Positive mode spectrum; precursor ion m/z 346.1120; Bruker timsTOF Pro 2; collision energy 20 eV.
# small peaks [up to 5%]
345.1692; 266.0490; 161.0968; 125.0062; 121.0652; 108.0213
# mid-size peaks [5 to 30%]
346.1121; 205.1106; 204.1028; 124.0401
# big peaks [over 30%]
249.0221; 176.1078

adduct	[M+H]+
formula	C18H19NO4S
smiles	O=C(NC12CCCC1C2)c1ccc(CS(=O)(=O)c2ccccc2)o1
